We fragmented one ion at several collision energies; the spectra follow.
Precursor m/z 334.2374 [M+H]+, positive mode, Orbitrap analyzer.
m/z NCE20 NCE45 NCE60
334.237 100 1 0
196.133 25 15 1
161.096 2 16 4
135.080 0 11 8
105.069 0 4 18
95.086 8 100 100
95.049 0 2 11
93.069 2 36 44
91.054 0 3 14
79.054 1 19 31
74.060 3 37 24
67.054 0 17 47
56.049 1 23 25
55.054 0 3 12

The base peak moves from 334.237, C20H32NO3+, at the lowest energy to 95.086, C7H11+, at the highest.
Question: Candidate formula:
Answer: C20H31NO3
Question: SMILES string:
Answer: Cc1cccc(C)c1OCC(O)CNC1CCCC12CCOCC2
